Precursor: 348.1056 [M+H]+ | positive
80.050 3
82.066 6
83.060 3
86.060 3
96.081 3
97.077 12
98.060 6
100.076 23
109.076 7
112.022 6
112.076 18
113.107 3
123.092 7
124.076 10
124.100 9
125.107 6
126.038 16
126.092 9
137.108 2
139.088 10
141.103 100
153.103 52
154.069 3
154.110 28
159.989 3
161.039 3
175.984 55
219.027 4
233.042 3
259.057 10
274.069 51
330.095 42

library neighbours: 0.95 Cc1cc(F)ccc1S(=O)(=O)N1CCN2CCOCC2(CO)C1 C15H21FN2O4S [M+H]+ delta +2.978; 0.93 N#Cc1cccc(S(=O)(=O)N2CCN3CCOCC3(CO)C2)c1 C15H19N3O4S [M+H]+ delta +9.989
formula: C13H21N3O4S2
fragments: 175.984 C5H6NO2S2+, 153.103 C8H13N2O+, 141.103 C7H13N2O+
smiles: S(=O)(=O)(c1sc(C)nc1C)N1CCN2CCOCC2(CO)C1
name: {8-[(2,4-dimethyl-1,3-thiazol-5-yl)sulfonyl]-octahydropyrazino[2,1-c][1,4]oxazin-9a-yl}methanol
instrument: Bruker timsTOF Pro 2
collision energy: 40 eV
ccs: 176.7
